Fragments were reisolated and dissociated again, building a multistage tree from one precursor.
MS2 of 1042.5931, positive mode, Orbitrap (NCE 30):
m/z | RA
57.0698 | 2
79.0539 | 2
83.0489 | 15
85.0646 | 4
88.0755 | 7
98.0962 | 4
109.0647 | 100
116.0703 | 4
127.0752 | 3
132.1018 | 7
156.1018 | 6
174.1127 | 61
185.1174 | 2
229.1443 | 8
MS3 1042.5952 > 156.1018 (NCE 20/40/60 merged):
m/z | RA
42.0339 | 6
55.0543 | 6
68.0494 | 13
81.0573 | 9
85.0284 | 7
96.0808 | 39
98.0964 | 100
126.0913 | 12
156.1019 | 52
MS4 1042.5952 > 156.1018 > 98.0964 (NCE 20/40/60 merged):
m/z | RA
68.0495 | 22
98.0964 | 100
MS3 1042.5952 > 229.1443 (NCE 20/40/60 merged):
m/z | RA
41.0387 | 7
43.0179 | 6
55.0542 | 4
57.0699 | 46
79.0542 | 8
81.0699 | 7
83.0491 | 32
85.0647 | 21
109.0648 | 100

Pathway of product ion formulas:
C53H88NO19+ -(C41H67NO15)-> C12H21O4+
- State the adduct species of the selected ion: [M+H]+
- What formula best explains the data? C53H87NO19
- Biosynthetic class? Polyketides > Macrolides > Tylosins
- SMILES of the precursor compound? CC1C(OC(C)=O)CC(=O)OC(CC)C(COC2OC(C)C(O)C(OC)C2OC)C=C(C)C=CC(=O)C(C)CC(CC=O)C1OC1OC(C)C(OC2CC(C)(O)C(OC(=O)CC(C)C)C(C)O2)C(N(C)C)C1O
- Name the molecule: Tylvalosin
